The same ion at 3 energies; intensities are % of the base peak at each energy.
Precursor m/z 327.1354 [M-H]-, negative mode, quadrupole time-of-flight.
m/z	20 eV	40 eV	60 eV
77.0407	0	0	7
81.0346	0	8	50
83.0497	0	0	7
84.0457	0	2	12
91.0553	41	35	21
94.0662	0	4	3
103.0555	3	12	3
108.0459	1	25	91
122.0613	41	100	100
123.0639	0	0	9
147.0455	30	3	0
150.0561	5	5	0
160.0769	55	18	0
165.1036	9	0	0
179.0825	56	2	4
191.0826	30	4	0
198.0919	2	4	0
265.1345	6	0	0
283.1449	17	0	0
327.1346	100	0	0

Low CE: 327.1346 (C18H19N2O4-) most intense. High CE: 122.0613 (C7H8NO-) most intense.
Which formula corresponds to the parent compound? C18H20N2O4
Any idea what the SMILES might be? Cc1nc(C2CC2)oc1C(=O)N(C)C(Cc1ccccc1)C(=O)O
